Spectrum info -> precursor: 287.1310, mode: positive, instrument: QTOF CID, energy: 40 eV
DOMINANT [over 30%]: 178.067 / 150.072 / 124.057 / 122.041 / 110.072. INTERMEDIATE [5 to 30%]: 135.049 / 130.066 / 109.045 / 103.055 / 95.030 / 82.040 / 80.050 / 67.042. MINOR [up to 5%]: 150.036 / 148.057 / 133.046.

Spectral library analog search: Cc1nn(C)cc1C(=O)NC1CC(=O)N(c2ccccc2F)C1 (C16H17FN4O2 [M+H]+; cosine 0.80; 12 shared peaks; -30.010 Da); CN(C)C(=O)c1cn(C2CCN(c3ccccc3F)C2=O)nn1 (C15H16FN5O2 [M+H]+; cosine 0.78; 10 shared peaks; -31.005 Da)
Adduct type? [M+H]+
Exact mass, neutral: 286.1230
Formula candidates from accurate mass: C12H16F2N4O2 (-1.4 ppm), C15H15FN4O (+2.6 ppm), C7H19FN6O3S (+4.8 ppm), C12H19FN4OS (-9.2 ppm), C10H22O9 (-9.3 ppm); 31 CHNOPSFCl formulas within 10 ppm
Neutral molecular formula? C15H15FN4O
Assigned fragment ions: 178.067 C10H9FNO+, 150.072 C9H9FN+, 135.049 C8H6FN+, 124.057 C7H7FN+, 122.041 C7H5FN+
Diagnostic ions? 109.045 = fluorobenzyl
Elucidated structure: O=C1C(n2cc(C3CC3)nn2)CCN1c1ccccc1F
